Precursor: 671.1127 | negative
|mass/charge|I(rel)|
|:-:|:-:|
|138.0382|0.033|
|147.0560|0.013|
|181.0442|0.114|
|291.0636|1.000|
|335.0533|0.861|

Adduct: [2M-H]-
Formula: C15H16N2O3S2
Precursor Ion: C30H31N4O6S4-
Fragments: 291.0636 C14H15N2OS2-, 181.0442 C8H9N2OS-, 138.0382 C7H8NS-
Smiles: O=C(O)C1CCC(=O)N(CCc2cccs2)C1c1cscn1
Instrument: Bruker timsTOF Pro 2
Collision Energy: 40 eV
Ccs: 249.7
